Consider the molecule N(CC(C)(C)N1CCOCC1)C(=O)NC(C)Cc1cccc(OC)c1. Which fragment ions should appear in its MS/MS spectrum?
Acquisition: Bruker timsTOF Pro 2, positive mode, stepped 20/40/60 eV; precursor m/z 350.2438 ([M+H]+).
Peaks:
350.244,1.00 (C19H32N3O3+)
121.066,0.66 (C8H9O+)
263.176,0.59 (C15H23N2O2+)
149.097,0.34 (C10H13O+)
185.129,0.16 (C9H17N2O2+)
91.055,0.08 (C7H7+)
166.124,0.08 (C10H16NO+)
88.077,0.07 (C4H10NO+)
72.082,0.06 (C4H10N+)
159.150,0.04 (C8H19N2O+)
